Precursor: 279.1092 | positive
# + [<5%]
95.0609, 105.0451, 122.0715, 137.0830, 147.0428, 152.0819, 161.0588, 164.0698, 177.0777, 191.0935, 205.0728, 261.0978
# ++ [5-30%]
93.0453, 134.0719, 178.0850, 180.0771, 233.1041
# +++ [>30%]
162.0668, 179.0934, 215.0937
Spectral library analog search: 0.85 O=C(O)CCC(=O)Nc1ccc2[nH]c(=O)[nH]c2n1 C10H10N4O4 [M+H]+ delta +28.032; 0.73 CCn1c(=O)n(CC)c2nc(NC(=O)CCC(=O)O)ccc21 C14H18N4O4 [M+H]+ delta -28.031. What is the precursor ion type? [M+H]+. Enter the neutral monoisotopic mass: 278.1015. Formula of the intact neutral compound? C12H14N4O4. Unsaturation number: 8. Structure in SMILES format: O=c1n(C)c2ccc(NC(=O)CCC(=O)O)nc2n1C. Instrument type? Bruker timsTOF Pro 2. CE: 40 eV. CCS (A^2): 159.5.
